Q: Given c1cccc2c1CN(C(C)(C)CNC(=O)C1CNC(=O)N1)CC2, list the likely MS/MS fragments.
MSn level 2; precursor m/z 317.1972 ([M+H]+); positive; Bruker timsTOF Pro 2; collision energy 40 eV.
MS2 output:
[72.0808,32],[85.0396,50],[101.0347,9],[105.0700,15],[117.0703,11],[134.0966,100],[155.0818,85],[184.1084,11].
